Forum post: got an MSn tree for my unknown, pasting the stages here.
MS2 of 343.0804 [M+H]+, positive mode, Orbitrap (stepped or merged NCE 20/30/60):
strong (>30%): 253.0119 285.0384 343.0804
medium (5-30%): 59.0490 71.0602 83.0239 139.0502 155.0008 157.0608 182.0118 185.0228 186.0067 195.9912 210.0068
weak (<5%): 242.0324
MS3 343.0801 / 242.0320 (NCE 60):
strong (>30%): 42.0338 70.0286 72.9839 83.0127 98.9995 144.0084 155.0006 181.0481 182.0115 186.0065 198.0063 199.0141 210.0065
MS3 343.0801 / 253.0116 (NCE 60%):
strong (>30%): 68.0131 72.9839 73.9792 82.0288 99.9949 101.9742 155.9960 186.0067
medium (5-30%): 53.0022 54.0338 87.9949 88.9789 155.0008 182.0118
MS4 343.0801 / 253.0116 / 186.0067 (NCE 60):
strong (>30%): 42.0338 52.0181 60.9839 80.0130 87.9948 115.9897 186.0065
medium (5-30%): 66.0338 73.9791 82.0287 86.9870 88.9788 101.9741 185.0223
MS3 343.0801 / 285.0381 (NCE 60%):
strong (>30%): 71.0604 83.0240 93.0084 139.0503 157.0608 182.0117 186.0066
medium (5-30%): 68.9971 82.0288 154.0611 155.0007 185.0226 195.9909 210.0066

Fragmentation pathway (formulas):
C13H16ClN4O5+, minus C4H10O2 gives C9H6ClN4O3+
C13H16ClN4O5+, minus C3H6O gives C10H10ClN4O4+
Question: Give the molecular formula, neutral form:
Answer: C13H15ClN4O5
Question: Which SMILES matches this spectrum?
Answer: COCCOc1cnn(-c2nc(OC)cc(OC)n2)c(=O)c1Cl
